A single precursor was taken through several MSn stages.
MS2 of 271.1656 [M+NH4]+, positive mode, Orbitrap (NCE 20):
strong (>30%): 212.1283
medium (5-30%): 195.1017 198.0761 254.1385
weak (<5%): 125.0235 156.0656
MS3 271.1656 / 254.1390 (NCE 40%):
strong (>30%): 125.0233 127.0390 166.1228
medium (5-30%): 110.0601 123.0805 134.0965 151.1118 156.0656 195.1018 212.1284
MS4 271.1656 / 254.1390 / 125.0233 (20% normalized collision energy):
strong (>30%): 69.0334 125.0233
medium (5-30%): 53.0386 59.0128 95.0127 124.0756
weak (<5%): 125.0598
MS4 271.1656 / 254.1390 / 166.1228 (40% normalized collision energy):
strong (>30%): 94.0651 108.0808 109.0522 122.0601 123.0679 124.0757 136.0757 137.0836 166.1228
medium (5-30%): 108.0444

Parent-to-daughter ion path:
C13H23N2O4+, minus H3N gives C13H20NO4+, minus C7H15NO gives C6H5O3+
C13H23N2O4+, minus H3N gives C13H20NO4+, minus C3H4O3 gives C10H16NO+
{"formula": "C13H19NO4", "class": "Organoheterocyclic compounds > Pyrans > Pyranones and derivatives", "np_class": "Polyketides; Cyclic polyketides", "smiles": "CCC(C)C(NC(C)=O)c1cc(OC)cc(=O)o1", "name": "Campyrone A"}
